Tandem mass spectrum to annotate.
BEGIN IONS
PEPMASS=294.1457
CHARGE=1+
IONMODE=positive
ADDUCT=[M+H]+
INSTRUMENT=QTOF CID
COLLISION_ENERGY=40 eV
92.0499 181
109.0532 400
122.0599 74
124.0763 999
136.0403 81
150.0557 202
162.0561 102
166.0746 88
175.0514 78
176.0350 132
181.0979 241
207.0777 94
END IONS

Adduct [M+H]+ -> M = 294.1457 - 1.0073 = 293.1384 Da
21 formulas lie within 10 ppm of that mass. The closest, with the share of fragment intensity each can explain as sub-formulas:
C14H19N3O4 +3.0 ppm, 100%
C12H16FN7O -5.5 ppm, 74%
C8H20N7O3P +6.5 ppm, 89%
C9H17F2N7O2 -9.4 ppm, 79%
Best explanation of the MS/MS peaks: C14H19N3O4 (+3.0 ppm, RDBE 7).
Fragment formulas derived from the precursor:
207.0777 C10H11N2O3+, loss of C4H9NO
181.0979 C9H13N2O2+, loss of C5H7NO2
176.0350 C9H6NO3+, loss of C5H14N2O
162.0561 C9H8NO2+, loss of C5H12N2O2
150.0557 C8H8NO2+, loss of C6H12N2O2
124.0763 C7H10NO+, loss of C7H10N2O3
92.0499 C6H6N+, loss of C8H14N2O4
Which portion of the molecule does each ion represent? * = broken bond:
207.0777 *C(=O)Nc1cc(C(=O)NC)ccc1OC
181.0979 *Nc1cc(C(=O)NC)ccc1OC
176.0350 *C(=O)Nc1cc(C(*)=O)ccc1OC
162.0561 *c1cc(C(=O)NC)ccc1OC
The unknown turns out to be 4-methoxy-N-methyl-3-(2-propanamidoacetamido)benzamide; its formula is C14H19N3O4 and its SMILES is CCC(=O)NCC(=O)Nc1cc(C(=O)NC)ccc1OC.
